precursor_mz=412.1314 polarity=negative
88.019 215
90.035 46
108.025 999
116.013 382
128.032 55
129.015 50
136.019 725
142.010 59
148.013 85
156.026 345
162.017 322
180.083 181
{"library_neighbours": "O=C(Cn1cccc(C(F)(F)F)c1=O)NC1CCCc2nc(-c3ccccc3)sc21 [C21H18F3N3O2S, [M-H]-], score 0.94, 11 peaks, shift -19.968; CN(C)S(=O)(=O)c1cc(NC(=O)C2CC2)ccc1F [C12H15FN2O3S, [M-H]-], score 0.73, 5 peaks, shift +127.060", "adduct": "[M-H]-", "neutral_mass": "413.1385", "formula": "C19H22F3N3O2S", "fragments": "162.017 C6H3F3NO-; 128.032 C6H4F2N-; 116.013 C7H2NO-; 90.035 C6H4N-; 88.019 C6H2N-", "smiles": "O=C(Cn1cccc(C(F)(F)F)c1=O)NCCc1nc(C2CCCCC2)cs1", "instrument": "Bruker timsTOF Pro 2", "collision_energy": "60 eV", "ccs": "207.9"}
